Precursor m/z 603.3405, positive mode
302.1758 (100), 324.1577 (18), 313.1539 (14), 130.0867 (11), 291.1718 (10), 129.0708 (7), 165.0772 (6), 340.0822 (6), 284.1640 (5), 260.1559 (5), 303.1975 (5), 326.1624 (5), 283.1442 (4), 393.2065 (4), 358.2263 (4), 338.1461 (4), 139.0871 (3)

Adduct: [2M+H]+
Formula: C18H23NO3
Smiles: CC1(C(=O)O)CCN(C(=O)CC2CCc3ccccc3C2)C1
Instrument: Bruker timsTOF Pro 2
Collision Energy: 20/40/60 eV combined
Ccs: 236.6
